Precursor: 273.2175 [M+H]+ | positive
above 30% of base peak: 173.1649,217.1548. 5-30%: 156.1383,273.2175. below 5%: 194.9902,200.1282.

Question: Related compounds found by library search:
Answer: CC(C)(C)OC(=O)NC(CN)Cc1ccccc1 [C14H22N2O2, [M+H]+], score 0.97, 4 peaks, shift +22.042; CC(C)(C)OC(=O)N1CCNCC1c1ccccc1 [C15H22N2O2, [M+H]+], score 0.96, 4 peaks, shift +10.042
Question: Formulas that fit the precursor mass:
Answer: C14H28N2O3 (+0.8 ppm)
Question: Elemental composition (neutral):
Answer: C14H28N2O3
Question: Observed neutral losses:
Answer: C4H8 (butene) to 217.1548, C5H8O2 (a Boc group, as isobutene + CO2) to 173.1649
Question: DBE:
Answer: 2
Question: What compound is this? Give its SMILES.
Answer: CN(C(=O)OC(C)(C)C)C(CN)CC1CCCOC1
Question: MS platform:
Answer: Orbitrap ID-X
Question: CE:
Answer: NCE 15%
